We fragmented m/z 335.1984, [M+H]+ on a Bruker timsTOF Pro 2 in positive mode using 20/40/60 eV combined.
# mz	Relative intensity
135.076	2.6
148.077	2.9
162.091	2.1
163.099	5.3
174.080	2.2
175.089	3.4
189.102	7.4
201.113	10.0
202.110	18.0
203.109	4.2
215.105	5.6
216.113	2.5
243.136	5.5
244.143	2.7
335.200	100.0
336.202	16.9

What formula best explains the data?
C19H22N6
Connectivity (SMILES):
N1(c2cc(-n3nc(C)cc3N)ncn2)CCCC1Cc1ccccc1
